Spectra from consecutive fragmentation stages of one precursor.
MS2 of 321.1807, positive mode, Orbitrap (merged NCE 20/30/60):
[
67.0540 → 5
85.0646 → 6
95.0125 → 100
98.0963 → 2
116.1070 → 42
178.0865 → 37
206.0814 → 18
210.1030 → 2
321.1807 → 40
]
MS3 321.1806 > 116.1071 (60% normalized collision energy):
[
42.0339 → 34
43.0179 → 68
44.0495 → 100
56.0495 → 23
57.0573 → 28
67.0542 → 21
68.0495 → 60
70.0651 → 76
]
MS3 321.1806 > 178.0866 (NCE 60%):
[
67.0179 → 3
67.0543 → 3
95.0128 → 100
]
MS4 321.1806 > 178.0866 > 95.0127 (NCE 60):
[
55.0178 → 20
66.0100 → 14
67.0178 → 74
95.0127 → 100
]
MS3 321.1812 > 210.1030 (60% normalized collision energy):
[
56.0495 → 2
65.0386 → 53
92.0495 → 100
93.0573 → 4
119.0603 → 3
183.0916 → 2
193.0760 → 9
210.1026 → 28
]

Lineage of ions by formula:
C17H25N2O4+ -(C11H11NO3)-> C6H14NO+
C17H25N2O4+ -(C7H13NO2)-> C10H12NO2+ -(C5H9N)-> C5H3O2+
- Name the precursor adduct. [M+H]+
- Molecular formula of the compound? C17H24N2O4
- Write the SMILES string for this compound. CN(CC1CCCO1)C(=O)C1CCN(C(=O)c2ccoc2)CC1
